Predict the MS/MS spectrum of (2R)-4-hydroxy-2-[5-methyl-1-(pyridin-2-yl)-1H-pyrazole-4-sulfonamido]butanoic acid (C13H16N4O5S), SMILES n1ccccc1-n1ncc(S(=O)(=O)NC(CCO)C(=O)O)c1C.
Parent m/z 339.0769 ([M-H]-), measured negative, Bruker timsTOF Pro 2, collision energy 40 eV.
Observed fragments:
STRONG [30-100%]: 158.0721 [C9H8N3-] 237.0456 [C9H9N4O2S-]. MEDIUM [5-30%]: 117.0456 132.0559 196.0184 [C7H6N3O2S-] 222.0344 [C9H8N3O2S-]. WEAK [0-5%]: 118.0430 [C3H8N3S-] 263.0605 [C11H11N4O2S-].
Ion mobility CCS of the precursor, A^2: 178.9
